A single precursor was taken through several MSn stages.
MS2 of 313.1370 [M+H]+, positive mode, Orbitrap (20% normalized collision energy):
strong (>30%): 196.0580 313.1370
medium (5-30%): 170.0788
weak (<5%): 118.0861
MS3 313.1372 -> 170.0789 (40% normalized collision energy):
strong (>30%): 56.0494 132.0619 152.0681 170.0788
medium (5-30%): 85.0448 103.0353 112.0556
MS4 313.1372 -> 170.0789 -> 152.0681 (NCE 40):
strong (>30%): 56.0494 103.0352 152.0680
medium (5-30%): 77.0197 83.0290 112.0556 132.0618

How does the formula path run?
C12H20F3N2O4+ -(C6H9NO3)-> C6H11F3NO+ -(H2O)-> C6H9F3N+
{"formula": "C12H19F3N2O4", "smiles": "C1COCC(CNC(=O)N2CCC(O)(C(F)(F)F)CC2)O1"}
